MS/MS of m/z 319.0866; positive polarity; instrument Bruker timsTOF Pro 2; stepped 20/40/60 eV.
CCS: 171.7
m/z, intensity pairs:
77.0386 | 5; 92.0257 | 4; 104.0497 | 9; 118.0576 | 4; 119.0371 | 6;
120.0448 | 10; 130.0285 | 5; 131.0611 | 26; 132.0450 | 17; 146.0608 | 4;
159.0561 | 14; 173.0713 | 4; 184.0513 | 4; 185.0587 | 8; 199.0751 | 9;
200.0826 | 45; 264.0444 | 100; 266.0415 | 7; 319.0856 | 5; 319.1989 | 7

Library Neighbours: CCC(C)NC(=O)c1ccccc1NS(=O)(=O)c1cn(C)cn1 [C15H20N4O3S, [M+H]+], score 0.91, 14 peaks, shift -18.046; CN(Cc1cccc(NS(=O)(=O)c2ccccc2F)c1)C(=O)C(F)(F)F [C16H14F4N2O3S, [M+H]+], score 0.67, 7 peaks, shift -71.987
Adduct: [M+H]+
Candidate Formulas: C14H20ClO4P (+1.7 ppm), C14H14N4O3S (+2.1 ppm), C10H22O7S2 (-4.3 ppm), C14H17ClF2N2S (+7.6 ppm); 76 CHNOPSFCl formulas within 10 ppm
Formula: C14H14N4O3S
Diagnostic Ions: 77.0386 = phenyl
Groups: amide; aniline nitrogen; sulfonamide; benzene ring; imidazole; alkyne
Smiles: O=S(=O)(Nc1ccccc1C(=O)NCC#C)c1cn(C)cn1
